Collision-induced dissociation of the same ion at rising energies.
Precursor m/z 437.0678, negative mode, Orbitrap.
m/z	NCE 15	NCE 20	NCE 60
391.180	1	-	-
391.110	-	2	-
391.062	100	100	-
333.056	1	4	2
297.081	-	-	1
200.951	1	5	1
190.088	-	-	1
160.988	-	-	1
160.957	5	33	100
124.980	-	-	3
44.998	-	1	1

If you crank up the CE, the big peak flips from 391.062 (C19H17Cl2N2O3-) to 160.957 (C6H3Cl2O-).
Adduct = [M+HCOO]-
Formula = C19H18Cl2N2O3
Smiles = O=C(COc1ccc(Cl)cc1Cl)Nc1cccc(N2CCCCC2=O)c1
